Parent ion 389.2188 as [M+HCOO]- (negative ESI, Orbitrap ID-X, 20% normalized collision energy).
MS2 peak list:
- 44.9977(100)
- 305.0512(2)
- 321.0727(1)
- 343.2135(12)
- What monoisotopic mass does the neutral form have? 344.2212
- Formula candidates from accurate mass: C16H32ClF3N2 (0.0 ppm), C19H36OS2 (-0.5 ppm), C9H26F2N10O2 (-0.7 ppm), C19H28N4O2 (-1.8 ppm), C14H31F3N4S (-4.5 ppm); 12 CHNOPSFCl formulas within 5 ppm
- So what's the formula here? C19H28N4O2
- Putative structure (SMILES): Cn1nc(C2CC2)cc1CNC(=O)C1CCCCC1N1CCCC1=O
